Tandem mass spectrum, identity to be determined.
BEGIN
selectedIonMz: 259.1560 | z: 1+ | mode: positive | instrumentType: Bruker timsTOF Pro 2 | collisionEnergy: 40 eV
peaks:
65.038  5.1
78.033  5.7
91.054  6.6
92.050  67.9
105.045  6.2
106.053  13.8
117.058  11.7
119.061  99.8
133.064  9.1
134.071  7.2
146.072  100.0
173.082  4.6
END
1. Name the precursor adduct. [M+H]+
2. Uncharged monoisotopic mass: 258.1481
3. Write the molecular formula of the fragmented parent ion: C14H19N4O+
4. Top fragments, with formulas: 173.082 C9H9N4+, 146.072 C8H8N3+, 134.071 C7H8N3+, 92.050 C6H6N+, 78.033 C5H4N+, 65.038 C5H5+
5. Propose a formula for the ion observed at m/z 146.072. C8H8N3+
6. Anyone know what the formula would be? C14H18N4O
7. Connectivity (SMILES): c1cccn1-c1cnn(CC(=O)NCC2CCC2)c1
8. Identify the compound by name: N-(cyclobutylmethyl)-2-[4-(1H-pyrrol-1-yl)-1H-pyrazol-1-yl]acetamide
